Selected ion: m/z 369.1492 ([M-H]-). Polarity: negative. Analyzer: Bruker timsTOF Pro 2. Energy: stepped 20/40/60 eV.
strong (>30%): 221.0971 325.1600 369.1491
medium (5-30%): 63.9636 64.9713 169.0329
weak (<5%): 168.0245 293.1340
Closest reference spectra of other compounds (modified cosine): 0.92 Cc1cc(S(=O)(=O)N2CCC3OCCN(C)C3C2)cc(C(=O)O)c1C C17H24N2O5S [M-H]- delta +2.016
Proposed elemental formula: C17H26N2O5S
The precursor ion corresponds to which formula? C17H25N2O5S-
Which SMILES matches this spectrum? COC1CC(CN(C)S(=O)(=O)c2cc(C(=O)O)c(C)cc2C)N(C)C1
